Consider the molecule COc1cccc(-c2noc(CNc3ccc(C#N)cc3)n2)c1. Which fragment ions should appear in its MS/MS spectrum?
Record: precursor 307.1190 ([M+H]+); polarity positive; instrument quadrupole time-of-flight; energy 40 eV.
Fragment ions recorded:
77.0387 = 14,
92.0254 = 6,
102.0349 = 3,
104.0488 = 9,
107.0490 = 16,
131.0605 = 100,
149.0711 = 33
Collision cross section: 177.1
